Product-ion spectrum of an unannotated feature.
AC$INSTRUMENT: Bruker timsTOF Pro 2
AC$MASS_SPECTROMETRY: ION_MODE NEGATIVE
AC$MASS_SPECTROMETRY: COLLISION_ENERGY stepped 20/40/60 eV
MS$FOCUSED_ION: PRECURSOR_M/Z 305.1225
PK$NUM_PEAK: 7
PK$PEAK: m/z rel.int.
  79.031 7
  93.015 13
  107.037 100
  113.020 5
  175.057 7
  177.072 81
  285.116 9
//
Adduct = [M-H]-
Neutral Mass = 306.1292
Precursor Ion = C15H15F2N4O-
Fragments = 285.116 C15H14FN4O-; 113.020 C6H3F2-; 107.037 C4H3N4-; 93.015 C6H2F-
Neutral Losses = FH (hydrogen fluoride) to 285.116
Formula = C15H16F2N4O
Rdbe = 9
Groups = amide, benzene ring, aryl fluoride
Smiles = O=C(Cn1ccnn1)NC1(c2ccc(F)cc2F)CCCC1
Name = N-[1-(2,4-difluorophenyl)cyclopentyl]-2-(1H-1,2,3-triazol-1-yl)acetamide
